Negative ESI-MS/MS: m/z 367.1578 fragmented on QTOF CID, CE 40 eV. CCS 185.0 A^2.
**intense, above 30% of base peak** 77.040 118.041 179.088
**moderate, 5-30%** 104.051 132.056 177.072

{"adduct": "[M-H]-", "neutral_mass": "368.1649", "formula": "C20H21FN4O2", "precursor_ion": "C20H20FN4O2-", "fragments": "179.088 C11H12FO-; 177.072 C11H10FO-; 132.056 C7H6N3-; 118.041 C6H4N3-", "smiles": "Fc1cccc(C2(CNC(=O)Cn3nnc4ccccc43)CCOCC2)c1", "name": "2-(1H-1,2,3-benzotriazol-1-yl)-N-{[4-(3-fluorophenyl)oxan-4-yl]methyl}acetamide"}
